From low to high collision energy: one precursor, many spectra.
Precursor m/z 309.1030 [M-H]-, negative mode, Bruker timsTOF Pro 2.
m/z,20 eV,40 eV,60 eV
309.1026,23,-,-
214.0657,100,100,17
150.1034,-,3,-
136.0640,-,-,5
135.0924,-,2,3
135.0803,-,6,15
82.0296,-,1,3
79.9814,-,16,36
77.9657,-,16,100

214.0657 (C8H12N3O2S-) dominates at low energy and 77.9657 (NO2S-) at high energy.
FRAGMENTS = 214.0657 C8H12N3O2S-; 79.9814 H2NO2S-; 77.9657 NO2S-
FORMULA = C13H18N4O3S
SMILES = Cc1oncc1CNS(=O)(=O)c1c2c(nn1C)CCCC2
